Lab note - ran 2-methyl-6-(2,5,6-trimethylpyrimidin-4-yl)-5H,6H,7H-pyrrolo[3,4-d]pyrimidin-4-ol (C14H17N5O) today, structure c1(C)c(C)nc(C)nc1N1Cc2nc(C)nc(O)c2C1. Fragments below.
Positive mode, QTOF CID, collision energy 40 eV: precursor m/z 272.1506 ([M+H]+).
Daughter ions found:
```text
107.0609[0.27] = C6H7N2+
121.0769[0.17] = C7H9N2+
122.0845[0.15] = C7H10N2+
137.1079[0.13]
138.1038[0.33] = C7H12N3+
145.0769[0.24] = C9H9N2+
148.0877[1.00] = C8H10N3+
162.1035[0.20] = C9H12N3+
171.0793[0.10]
173.0711[0.10]
186.1027[0.58]
190.0980[0.11]
199.0746[0.31]
203.1299[0.15]
214.0981[0.48]
215.0970[0.21]
227.1293[0.17]
244.1562[0.27] = C13H18N5+
255.1248[0.16] = C14H15N4O+
272.1524[0.58] = C14H18N5O+
```
Ion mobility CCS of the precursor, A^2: 166.4
